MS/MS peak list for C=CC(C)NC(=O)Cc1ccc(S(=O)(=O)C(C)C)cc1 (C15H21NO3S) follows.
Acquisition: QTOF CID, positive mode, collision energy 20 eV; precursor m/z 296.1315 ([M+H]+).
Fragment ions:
major (>30%): 182.0277 [C8H8NO2S+] / 200.0383 [C8H10NO3S+] / 296.1325 [C15H22NO3S+] / 139.0218 [C7H7OS+] / 242.0854 [C11H16NO3S+] | moderate (5-30%): 254.0852 [C12H16NO3S+] / 165.0015 [C8H5O2S+] / 72.0813 [C4H10N+] | minor (<5%): 107.0495 / 236.0755 [C12H14NO2S+] / 225.0582 [C11H13O3S+]
CCS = 174.6
